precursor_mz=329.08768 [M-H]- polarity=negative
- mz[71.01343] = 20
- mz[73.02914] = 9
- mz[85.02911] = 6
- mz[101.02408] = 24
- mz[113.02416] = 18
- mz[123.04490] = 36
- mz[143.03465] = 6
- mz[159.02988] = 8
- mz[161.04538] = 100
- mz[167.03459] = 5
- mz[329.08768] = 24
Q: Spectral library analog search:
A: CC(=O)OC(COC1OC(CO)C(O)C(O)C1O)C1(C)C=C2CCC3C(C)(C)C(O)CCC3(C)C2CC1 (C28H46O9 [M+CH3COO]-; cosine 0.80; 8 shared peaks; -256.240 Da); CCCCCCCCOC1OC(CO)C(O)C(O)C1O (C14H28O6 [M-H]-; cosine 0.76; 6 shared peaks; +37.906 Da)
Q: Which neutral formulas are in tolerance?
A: C14H18O9 (-0.4 ppm), C10H23ClN4O2S2 (-0.4 ppm), C13H13F3N4O3 (+3.0 ppm), C11H10N10O3 (+3.7 ppm), C12H24Cl2N2O2S (+4.2 ppm); 39 CHNOPSFCl formulas within 5 ppm
Q: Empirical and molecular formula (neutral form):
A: C14H18O9
Q: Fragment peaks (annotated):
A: 161.04538 C6H9O5-, 123.04490 C7H7O2-, 113.02416 C5H5O3-, 101.02408 C4H5O3-, 71.01343 C3H3O2-
Q: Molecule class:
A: Carbohydrates and carbohydrate conjugates
Q: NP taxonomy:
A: Shikimates and Phenylpropanoids; Phenolic acids (C6-C1); Simple phenolic acids
Q: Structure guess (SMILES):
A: C1(O)C(O)C(CO)OC(Oc2ccc(O)cc2CC(=O)O)C1O
Q: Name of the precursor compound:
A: Phaseoloidin
Q: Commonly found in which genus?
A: Entada
Q: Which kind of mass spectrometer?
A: Orbitrap ID-X
Q: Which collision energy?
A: NCE 15%
